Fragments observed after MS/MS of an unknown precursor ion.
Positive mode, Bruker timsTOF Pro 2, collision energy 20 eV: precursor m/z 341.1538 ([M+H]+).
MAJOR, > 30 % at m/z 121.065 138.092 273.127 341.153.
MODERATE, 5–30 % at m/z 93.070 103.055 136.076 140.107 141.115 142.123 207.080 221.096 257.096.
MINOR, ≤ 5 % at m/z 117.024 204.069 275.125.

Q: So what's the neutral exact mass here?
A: 340.1457
Q: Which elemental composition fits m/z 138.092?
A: C8H12NO+
Q: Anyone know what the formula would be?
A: C16H24N2O4S
Q: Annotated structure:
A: O=S(=O)(N1CCCC1c1ccco1)N1CCCOC2CCCC21
